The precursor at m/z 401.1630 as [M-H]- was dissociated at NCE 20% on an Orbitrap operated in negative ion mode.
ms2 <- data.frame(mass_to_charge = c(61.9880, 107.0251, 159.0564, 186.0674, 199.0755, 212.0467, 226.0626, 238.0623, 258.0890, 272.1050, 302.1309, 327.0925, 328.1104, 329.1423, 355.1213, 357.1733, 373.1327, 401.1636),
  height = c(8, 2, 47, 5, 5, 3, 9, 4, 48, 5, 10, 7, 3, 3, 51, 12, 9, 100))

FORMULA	C23H22N4O3
PRECURSOR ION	C23H21N4O3-
RDBE	15
SMILES	CCOC(=O)c1nn(-c2ccccc2)c(=O)cc1NCCc1c[nH]c2ccccc12
